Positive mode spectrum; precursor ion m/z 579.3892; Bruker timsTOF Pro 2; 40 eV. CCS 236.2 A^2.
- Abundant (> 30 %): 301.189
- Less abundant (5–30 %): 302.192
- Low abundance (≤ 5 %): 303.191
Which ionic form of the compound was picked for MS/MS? [2M+Na]+
Deduce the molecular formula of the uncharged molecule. C16H26N2O2
Which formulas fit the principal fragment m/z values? 301.189 C16H26N2NaO2+
